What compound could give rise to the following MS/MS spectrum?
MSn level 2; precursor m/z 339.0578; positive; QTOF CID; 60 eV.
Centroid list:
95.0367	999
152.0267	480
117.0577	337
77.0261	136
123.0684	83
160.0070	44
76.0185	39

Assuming [M+H]+, subtracting the adduct gives 339.0578 - 1.0073 = 338.0505 Da for the neutral.
Taking C15H15ClN2O3S from the 126 candidates at 10 ppm (+3.9 ppm error, RDBE 9).
Going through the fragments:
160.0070 C5H6NO3S+, loss of C10H10ClN
152.0267 C8H7ClN+, loss of C7H9NO3S
117.0577 C8H7N+, loss of C7H9ClNO3S
77.0261 C5H3N+, loss of C10H13ClNO3S
76.0185 C5H2N+, loss of C10H14ClNO3S
Fragmentation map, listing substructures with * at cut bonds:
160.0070 *Oc1ccc(S(*)(=O)=O)cn1
152.0267 *N1CCc2ccc(Cl)cc21
117.0577 *c1ccc2c(c1)N(*)CC2
77.0261 *c1ccc(*)nc1
The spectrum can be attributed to 6-chloro-1-[(6-ethoxypyridin-3-yl)sulfonyl]-2,3-dihydro-1H-indole, C15H15ClN2O3S, CCOc1ccc(S(=O)(=O)N2CCc3ccc(Cl)cc32)cn1.
Isomeric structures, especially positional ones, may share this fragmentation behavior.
